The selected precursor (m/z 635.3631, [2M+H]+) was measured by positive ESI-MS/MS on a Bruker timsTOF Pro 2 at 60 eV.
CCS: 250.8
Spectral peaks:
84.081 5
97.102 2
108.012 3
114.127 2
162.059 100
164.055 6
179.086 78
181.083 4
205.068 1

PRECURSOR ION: C28H55N6O6S2+
FORMULA: C14H27N3O3S
GROUPS: sulfonamide; urea; piperidine
SMILES: CS(=O)(=O)N1CCCC(NC(=O)NC2CCCCCC2)C1
